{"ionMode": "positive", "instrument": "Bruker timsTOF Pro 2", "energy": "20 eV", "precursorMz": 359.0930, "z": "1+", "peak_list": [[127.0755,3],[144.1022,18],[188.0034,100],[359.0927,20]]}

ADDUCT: [M+H]+
CANDIDATE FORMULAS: C16H20Cl2N2O3 (+1.7 ppm), C17H17F3O3S (+1.9 ppm), C13H11FN10S (-4.4 ppm), C16H20Cl2F4 (-5.9 ppm), C21H20Cl2O (-9.5 ppm); 128 CHNOPSFCl formulas within 10 ppm
FORMULA: C16H20Cl2N2O3
PRECURSOR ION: C16H21Cl2N2O3+
FRAGMENTS: 188.0034 C8H8Cl2N+, 144.1022 C7H14NO2+, 127.0755 C7H11O2+
SMILES: CC(Nc1ccc(Cl)cc1Cl)C(=O)NC1CCC(C(=O)O)CC1
